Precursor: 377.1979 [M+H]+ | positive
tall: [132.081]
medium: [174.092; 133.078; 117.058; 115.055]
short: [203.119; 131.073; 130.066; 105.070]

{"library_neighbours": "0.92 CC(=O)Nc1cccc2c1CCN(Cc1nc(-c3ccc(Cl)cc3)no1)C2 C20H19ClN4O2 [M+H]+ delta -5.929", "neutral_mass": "376.1899", "formula": "C22H24N4O2", "fragments": "174.092 C11H12NO+, 132.081 C9H10N+, 117.058 C8H7N+", "smiles": "CCc1ccc(-c2noc(CN3CCc4c(cccc4NC(C)=O)C3)n2)cc1", "instrument": "Bruker timsTOF Pro 2", "collision_energy": "60 eV", "ccs": "201.2"}
